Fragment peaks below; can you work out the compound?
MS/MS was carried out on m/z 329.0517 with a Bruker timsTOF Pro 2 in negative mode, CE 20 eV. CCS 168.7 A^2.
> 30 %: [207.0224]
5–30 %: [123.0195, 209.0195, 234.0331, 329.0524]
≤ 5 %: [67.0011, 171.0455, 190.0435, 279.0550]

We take [M-H]-, so the intact neutral weighs 329.0517 + 1.0073 = 330.0590 Da.
95 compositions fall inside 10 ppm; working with C14H13ClF2N2O3 (+2.1 ppm; RDBE 8).
Consistent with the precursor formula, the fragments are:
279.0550 C13H12ClN2O3-, loss of CF2
234.0331 C12H9ClNO2-, loss of C2H3F2NO
123.0195 C5H3N2O2-, loss of C9H9ClF2O
Identified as Cc1onc(OC(F)F)c1NC(=O)CCc1ccccc1Cl (molecular formula C14H13ClF2N2O3).
